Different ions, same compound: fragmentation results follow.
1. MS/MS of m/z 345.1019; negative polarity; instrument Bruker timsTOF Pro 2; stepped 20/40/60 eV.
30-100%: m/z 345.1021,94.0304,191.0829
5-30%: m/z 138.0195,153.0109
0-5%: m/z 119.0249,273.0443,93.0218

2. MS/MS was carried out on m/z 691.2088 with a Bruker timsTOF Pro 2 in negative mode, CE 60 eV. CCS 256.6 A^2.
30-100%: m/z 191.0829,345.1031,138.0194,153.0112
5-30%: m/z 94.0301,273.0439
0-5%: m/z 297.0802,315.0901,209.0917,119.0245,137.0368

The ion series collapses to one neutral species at 346.1092 from 345.1019 as [M-H]-; 346.1080 from 691.2088 as [2M-H]-.
formula: C18H19ClN2O3
fragments: from the [2M-H]- precursor, 297.0802 C17H14ClN2O-, 273.0439 C14H10ClN2O2-, 191.0829 C10H11N2O2-, 153.0112 C8H6ClO-, 94.0301 C5H4NO-
smiles: CC1(C)COC(c2cccc(Cl)c2)CN1C(=O)c1cc(O)ccn1
